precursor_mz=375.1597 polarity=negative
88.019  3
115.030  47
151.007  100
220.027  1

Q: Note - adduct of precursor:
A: [M-H]-
Q: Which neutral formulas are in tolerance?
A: C19H25ClN4O2 (+1.0 ppm), C12H27F2N4O5P (-4.6 ppm), C17H24ClF3N4 (+7.5 ppm), C18H30FO3PS (+8.6 ppm); 95 CHNOPSFCl formulas within 10 ppm
Q: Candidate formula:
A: C19H25ClN4O2
Q: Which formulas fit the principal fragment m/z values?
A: 151.007 C7H4ClN2-, 115.030 C7H3N2-
Q: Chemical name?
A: 5-chloro-N-[1-(2-ethylbutanoyl)piperidin-4-yl]-1H-indazole-3-carboxamide
Q: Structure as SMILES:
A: CCC(CC)C(=O)N1CCC(NC(=O)c2n[nH]c3ccc(Cl)cc23)CC1
Q: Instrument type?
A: Bruker timsTOF Pro 2
Q: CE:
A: 60 eV
Q: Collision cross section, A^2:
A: 202.2
